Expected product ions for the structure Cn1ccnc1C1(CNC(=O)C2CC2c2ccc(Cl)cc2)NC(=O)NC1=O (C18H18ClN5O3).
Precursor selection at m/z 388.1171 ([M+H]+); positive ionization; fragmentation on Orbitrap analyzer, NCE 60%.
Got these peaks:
s [above 30% of base peak]: [144.057 110.071 [C5H8N3+]]
m [5-30%]: [181.072 [C7H9N4O2+] 115.054 [C9H7+] 138.066 [C6H8N3O+] 108.055 [C5H6N3+] 116.062 [C9H8+] 83.060 [C4H7N2+]]
